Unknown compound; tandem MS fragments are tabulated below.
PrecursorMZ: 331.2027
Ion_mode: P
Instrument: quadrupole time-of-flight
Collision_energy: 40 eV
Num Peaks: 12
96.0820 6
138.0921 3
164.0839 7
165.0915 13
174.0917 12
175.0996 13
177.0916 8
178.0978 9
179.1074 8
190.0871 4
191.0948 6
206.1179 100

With [M+H]+ as the ion type, we get M = 331.2027 - 1.0073 = 330.1954.
Mass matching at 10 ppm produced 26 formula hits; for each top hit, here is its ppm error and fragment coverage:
C19H26N2O3 +3.3 ppm, 92%
C13H27N6O2P +6.4 ppm, 88%
C12H23FN8O2 +7.9 ppm, 88%
Top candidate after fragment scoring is C19H26N2O3 at +3.3 ppm with RDBE 8.
Working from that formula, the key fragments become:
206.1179 C12H16NO2+, loss of C7H11NO
178.0978 C11H14O2+, loss of C8H13N2O
175.0996 C11H13NO+, loss of C8H14NO2
174.0917 C11H12NO+, loss of C8H15NO2
165.0915 C10H13O2+, loss of C9H14N2O
These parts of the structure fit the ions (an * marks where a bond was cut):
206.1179 *CN1CCc2cc(OC)c(OC)cc2C1
178.0978 *CCc1cc(OC)c(OC)cc1C*
Hence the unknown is COc1cc2c(cc1OC)CN(Cc1ncc(C(C)(C)C)o1)CC2, corresponding to C19H26N2O3.
